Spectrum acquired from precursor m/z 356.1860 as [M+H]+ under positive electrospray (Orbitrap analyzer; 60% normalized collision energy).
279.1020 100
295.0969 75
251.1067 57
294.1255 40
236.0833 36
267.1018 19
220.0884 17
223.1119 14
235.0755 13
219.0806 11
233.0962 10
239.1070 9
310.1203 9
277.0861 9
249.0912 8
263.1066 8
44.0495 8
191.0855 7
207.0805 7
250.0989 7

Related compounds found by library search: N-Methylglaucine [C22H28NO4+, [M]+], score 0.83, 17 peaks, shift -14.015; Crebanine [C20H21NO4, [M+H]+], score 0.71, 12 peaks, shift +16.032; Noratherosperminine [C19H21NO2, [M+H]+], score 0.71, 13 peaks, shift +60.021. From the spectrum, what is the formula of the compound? C21H25NO4. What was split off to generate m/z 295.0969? C3H11N. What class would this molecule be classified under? Alkaloids and derivatives / Aporphines. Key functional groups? methoxy; tertiary amine; benzene ring. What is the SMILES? c1(OC)c(OC)cc2c3c1-c1cc(OC)c(OC)cc1CC3N(C)CC2. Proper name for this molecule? Glaucine.
